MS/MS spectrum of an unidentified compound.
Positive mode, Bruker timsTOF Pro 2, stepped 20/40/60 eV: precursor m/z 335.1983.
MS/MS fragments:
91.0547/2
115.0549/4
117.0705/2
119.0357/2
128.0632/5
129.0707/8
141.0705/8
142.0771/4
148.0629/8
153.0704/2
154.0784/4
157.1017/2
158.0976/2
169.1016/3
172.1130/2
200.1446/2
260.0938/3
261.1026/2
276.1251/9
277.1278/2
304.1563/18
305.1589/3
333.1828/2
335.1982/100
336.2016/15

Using [M+H]+, the arithmetic 335.1983 - 1.0073 gives 334.1910 Da for M.
How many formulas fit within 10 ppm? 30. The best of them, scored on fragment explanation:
C19H22N6 +1.3 ppm, 77%
C16H23FN6O -2.1 ppm, 71%
C18H26N2O4 +5.3 ppm, 72%
C19H27FN2S +9.4 ppm, 58%
Most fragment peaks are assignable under C19H22N6, so it is kept (+1.3 ppm, RDBE 12).
My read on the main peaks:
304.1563 C18H18N5+, loss of methylamine (CH5N)
276.1251 C16H14N5+, loss of C3H9N
148.0629 C6H6N5+, loss of C13H17N
141.0705 C11H9+, loss of C8H14N6
129.0707 C10H9+, loss of C9H14N6
Product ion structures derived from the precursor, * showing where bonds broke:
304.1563 *CCC1(CC*)CN(c2ncnc3[nH]ncc23)Cc2ccccc21
These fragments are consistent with 1'-methyl-2-{1H-pyrazolo[3,4-d]pyrimidin-4-yl}-2,3-dihydro-1H-spiro[isoquinoline-4,4'-piperidine], C19H22N6 (C12(CCN(C)CC1)CN(c1ncnc3[nH]ncc13)Cc1ccccc12).
